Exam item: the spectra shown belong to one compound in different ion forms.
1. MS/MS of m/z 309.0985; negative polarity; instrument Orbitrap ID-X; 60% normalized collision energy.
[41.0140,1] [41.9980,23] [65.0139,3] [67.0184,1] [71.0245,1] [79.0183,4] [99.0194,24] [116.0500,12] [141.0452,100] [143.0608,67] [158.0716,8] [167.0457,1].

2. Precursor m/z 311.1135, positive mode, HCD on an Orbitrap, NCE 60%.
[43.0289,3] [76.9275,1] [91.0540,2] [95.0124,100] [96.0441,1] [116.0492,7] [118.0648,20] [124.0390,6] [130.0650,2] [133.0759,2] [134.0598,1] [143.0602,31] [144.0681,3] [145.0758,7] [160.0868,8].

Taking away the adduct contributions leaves 310.1058 from 309.0985 as [M-H]-; 310.1062 from 311.1135 as [M+H]+.
{"formula": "C16H14N4O3", "fragments": "from the [M-H]- precursor, 143.0608 C9H7N2-; 141.0452 C9H5N2-; 116.0500 C8H6N-; 99.0194 C3H3N2O2-; 41.9980 CNO-", "smiles": "N(=Cc1c[nH]c2ccccc12)NC(=O)CNC(=O)c1ccco1"}
